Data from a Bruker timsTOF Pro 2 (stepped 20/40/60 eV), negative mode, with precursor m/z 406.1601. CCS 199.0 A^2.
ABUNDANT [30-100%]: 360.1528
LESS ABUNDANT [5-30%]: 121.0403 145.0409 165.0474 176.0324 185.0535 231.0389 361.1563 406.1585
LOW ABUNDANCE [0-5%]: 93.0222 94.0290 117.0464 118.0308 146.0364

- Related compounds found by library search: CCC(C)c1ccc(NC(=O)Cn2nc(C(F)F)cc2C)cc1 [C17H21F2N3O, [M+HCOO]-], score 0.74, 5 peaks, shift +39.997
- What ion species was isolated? [M+HCOO]-
- Candidate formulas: C16H22F3N3O3 (+1.6 ppm), C21H25ClFNO (+2.8 ppm), C11H23N9O3S (-7.1 ppm); 67 CHNOPSFCl formulas within 10 ppm
- MolecularFormula: C16H22F3N3O3
- Main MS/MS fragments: 360.1528 C16H21F3N3O3-, 231.0389 C9H6F3N2O2-, 185.0535 C8H7F2N2O-, 176.0324 C7H5F3NO-, 165.0474 C8H6FN2O-, 145.0409 C8H5N2O-, 121.0403 C6H5N2O-, 93.0222 C5H3NO-
- Structural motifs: methoxy, urea, pyridine, trifluoromethyl
- Compound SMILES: COC1CCCCC1NC(=O)NCc1ccnc(OCC(F)(F)F)c1
- Chemical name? 3-[(1S,2S)-2-methoxycyclohexyl]-1-{[2-(2,2,2-trifluoroethoxy)pyridin-4-yl]methyl}urea
